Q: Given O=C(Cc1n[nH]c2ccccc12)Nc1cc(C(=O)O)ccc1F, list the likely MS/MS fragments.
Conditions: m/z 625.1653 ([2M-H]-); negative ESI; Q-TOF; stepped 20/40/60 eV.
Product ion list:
pic 131.062 / 12 (C8H7N2-); pic 205.078 / 4; pic 249.067 / 18; pic 292.073 / 100 (C16H10N3O3-)
